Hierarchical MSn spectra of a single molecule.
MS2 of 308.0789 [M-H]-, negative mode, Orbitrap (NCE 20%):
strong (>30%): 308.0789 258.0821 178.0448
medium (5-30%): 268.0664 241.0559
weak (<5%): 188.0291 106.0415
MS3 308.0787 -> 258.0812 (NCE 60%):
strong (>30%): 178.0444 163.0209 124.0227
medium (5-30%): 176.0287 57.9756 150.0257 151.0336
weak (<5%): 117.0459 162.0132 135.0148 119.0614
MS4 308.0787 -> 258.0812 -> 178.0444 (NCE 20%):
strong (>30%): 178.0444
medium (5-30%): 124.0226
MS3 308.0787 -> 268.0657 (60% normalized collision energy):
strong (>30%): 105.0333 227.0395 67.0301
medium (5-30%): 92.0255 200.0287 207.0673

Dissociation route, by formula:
C13H12F2N5S- -(CF2)-> C12H12N5S- -(C4H4N2)-> C8H8N3S-
C13H12F2N5S- -(F2H2)-> C13H10N5S-
{"formula": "C13H13F2N5S", "smiles": "Cc1sc2ncnc(NCc3nccn3C(F)F)c2c1C"}
